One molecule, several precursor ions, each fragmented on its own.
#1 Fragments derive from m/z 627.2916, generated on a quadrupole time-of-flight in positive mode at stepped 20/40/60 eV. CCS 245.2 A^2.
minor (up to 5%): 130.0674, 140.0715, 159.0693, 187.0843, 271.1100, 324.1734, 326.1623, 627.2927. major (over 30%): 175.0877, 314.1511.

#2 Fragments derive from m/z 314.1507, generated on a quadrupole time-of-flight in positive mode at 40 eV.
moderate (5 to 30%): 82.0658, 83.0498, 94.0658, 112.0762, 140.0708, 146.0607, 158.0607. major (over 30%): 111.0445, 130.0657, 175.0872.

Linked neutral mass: 313.1422 from 627.2916 as [2M+H]+; 313.1434 from 314.1507 as [M+H]+
formula	C17H19N3O3
fragments	from the [2M+H]+ precursor, 314.1511 C17H20N3O3+, 175.0877 C10H11N2O+, 140.0715 C7H10NO2+
smiles	C1OCC2(C(=O)NCc3cc(=O)[nH]c4ccccc34)CNCC12
